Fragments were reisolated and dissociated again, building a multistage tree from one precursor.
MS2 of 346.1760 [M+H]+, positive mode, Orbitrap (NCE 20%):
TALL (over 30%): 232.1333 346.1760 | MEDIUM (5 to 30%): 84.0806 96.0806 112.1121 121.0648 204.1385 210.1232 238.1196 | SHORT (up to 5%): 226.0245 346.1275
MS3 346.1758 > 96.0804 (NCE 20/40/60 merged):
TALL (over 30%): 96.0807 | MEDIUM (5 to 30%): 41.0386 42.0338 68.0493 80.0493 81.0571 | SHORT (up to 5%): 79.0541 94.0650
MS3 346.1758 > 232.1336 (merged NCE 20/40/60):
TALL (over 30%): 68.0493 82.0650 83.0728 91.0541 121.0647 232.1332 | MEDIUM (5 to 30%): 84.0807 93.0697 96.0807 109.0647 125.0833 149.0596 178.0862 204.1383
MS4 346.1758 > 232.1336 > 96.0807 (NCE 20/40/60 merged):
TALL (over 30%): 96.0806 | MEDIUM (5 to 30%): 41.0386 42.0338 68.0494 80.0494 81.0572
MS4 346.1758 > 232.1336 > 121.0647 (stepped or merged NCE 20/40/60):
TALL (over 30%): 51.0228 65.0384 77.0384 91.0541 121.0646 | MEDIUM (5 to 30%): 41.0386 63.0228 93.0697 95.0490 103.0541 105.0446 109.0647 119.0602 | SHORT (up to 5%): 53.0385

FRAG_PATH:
C18H24N3O4+ -(C12H14N2O4)-> C6H10N+
C18H24N3O4+ -(C4H6N2O2)-> C14H18NO2+ -(C8H8O2)-> C6H10N+
C18H24N3O4+ -(C4H6N2O2)-> C14H18NO2+ -(C6H9NO)-> C8H9O+
Question: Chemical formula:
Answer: C18H23N3O4
Question: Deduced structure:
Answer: C(OC1CCCN(C(=O)COc2cccc(C)c2)C1)c1nc(C)no1
Question: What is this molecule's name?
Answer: 1-{3-[(3-METHYL-1,2,4-OXADIAZOL-5-YL)METHOXY]PIPERIDIN-1-YL}-2-(3-METHYLPHENOXY)ETHAN-1-ONE
